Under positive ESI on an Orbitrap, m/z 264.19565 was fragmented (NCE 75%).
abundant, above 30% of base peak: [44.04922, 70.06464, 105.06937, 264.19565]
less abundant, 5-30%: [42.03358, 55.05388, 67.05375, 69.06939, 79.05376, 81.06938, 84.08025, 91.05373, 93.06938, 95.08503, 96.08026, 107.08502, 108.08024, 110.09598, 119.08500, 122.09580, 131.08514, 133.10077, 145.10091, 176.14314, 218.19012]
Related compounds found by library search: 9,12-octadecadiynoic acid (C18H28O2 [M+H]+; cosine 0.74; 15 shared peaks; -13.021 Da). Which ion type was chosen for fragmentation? [M+H]+. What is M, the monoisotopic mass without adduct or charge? 263.1885. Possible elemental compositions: C16H25NO2 (-0.6 ppm), C11H26ClN5 (+2.7 ppm), C9H25N7S (-3.2 ppm), C13H26FNO3 (-4.9 ppm). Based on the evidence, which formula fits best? C16H25NO2. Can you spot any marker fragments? 70.06464 = pyrrolinium (proline/pyrrolidine immonium). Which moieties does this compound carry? lactone, tertiary amine, pyrrolidine. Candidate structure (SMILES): CC(C)C1C2OC(=O)C1C1CCC3CN(C)C2C31C. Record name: Dendrobine. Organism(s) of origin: Dendrobium nobile, Dendrobium linawianum, Dendrobium chrysanthum.
